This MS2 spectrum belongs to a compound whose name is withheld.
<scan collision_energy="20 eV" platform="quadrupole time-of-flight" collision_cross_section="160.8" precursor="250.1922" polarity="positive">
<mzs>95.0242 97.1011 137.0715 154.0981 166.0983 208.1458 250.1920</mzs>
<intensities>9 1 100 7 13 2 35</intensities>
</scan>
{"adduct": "[M+H]+", "formula": "C14H23N3O", "smiles": "C=CCC(C)(C)CNC(=O)c1ccn(C(C)C)n1"}
